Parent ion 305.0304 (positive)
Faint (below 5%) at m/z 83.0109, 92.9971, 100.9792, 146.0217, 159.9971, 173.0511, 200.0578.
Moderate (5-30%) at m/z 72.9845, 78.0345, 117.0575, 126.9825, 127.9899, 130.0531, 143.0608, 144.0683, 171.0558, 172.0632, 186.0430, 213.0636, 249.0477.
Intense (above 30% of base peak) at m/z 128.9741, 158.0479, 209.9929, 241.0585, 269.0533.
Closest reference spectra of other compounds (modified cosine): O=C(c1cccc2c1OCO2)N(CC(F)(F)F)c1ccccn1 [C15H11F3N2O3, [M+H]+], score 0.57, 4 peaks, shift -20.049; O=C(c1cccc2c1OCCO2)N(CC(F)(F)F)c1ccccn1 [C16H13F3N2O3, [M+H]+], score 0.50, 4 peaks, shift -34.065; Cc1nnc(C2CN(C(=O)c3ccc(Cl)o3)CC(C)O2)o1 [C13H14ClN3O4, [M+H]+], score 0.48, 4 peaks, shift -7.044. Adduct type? [M+H]+. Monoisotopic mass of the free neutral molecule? 304.0226. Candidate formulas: C12H8ClF3N2O2 (+1.6 ppm), C11H12O8S (-7.1 ppm), C10H10FN2O6P (-9.6 ppm); 73 CHNOPSFCl formulas within 10 ppm. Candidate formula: C12H8ClF3N2O2. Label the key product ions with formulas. 241.0585 C11H8F3N2O+, 209.9929 C7H4ClF3NO+, 128.9741 C5H2ClO2+. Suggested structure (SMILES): O=C(c1ccc(Cl)o1)N(CC(F)(F)F)c1ccccn1. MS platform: Bruker timsTOF Pro 2. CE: 40 eV. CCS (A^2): 155.7.
